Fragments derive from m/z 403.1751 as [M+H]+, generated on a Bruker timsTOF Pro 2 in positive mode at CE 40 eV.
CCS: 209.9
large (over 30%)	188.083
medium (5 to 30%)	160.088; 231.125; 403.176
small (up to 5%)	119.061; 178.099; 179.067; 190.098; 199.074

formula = C21H21F3N4O
groups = amide, benzene ring, pyridine, pyrazole, trifluoromethyl
smiles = Cc1nc2c(cc1C(=O)NC1CC(c3ccc(C(F)(F)F)cc3)C1)c(C)nn2C
